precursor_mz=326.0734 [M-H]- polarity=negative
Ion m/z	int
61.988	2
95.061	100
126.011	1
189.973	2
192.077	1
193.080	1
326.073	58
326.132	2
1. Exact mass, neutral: 327.0808
2. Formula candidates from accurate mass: C14H18ClN3O2S (-0.5 ppm), C11H21NO6S2 (-1.1 ppm), C11H16ClF2N3O4 (+2.9 ppm), C17H11F2N3O2 (-3.8 ppm), C8H18F4N3O2PS (+4.1 ppm); 36 CHNOPSFCl formulas within 5 ppm
3. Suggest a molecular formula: C14H18ClN3O2S
4. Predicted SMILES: Cc1cc(C)n(CC(C)NS(=O)(=O)c2ccc(Cl)cc2)n1
5. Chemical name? 4-chloro-N-[2-(3,5-dimethyl-1H-pyrazol-1-yl)-1-methylethyl]benzenesulfonamide
6. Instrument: Orbitrap ID-X
7. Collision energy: merged NCE 20/45/60
